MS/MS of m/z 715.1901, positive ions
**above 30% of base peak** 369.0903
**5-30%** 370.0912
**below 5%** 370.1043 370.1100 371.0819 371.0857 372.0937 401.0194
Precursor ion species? [2M+Na]+
What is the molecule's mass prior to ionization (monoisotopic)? 346.0999
Give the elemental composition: C14H19FN2O5S
Instrument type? Bruker timsTOF Pro 2
Energy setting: 40 eV
